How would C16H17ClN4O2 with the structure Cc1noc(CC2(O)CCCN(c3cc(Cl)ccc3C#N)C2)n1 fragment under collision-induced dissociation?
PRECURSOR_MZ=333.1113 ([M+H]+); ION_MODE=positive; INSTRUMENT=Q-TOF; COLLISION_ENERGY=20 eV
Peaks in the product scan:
{151.0879, 49}; {205.0536, 64}; {231.0691, 999}; {246.0798, 180}; {257.0483, 178}; {287.1061, 54}; {315.1013, 989}; {333.1119, 187}
Ion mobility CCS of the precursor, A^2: 171.5
